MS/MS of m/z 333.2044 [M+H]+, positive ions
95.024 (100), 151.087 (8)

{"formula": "C16H24N6O2", "smiles": "C1(c2nncn2C)CC(OC)CN1C(=O)c1cnn(CC(C)C)c1", "instrument": "Bruker timsTOF Pro 2", "collision_energy": "60 eV", "ccs": "185.1"}
